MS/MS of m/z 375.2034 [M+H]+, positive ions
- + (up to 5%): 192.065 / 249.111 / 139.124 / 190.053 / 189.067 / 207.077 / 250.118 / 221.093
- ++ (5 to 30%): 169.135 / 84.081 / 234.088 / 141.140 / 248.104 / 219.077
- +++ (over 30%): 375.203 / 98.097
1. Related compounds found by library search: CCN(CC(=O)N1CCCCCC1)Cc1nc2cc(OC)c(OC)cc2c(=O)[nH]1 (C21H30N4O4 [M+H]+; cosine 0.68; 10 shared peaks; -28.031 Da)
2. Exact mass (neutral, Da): 374.1954
3. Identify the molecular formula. C19H26N4O4
4. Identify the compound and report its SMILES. COc1cc2nc(CN(C)C3CCCCN(C)C3=O)[nH]c(=O)c2cc1OC
5. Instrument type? Bruker timsTOF Pro 2
6. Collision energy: stepped 20/40/60 eV
7. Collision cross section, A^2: 191.7
